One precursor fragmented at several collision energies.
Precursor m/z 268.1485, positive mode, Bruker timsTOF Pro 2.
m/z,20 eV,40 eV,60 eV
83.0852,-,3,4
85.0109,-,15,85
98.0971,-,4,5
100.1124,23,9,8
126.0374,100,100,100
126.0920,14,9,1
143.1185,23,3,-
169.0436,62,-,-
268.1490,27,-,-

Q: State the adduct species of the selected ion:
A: [M+H]+
Q: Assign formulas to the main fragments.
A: 169.0436 C7H9N2OS+, 143.1185 C7H15N2O+, 126.0920 C7H12NO+, 126.0374 C6H8NS+, 100.1124 C6H14N+
Q: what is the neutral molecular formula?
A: C13H21N3OS
Q: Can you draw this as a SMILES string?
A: Cc1nc(C(C)NC(=O)N2CCCCCC2)cs1
Q: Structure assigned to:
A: N-[1-(2-methyl-1,3-thiazol-4-yl)ethyl]azepane-1-carboxamide
